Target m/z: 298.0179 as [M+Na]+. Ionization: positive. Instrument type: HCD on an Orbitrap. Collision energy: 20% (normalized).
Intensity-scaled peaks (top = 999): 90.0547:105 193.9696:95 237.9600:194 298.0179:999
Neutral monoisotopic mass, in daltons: 275.0286
What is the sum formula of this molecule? C10H13NO4S2
Q: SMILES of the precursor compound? O=C(O)C1CCCCN1S(=O)(=O)c1cccs1
Chemical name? 1-(thiophene-2-sulfonyl)piperidine-2-carboxylic acid
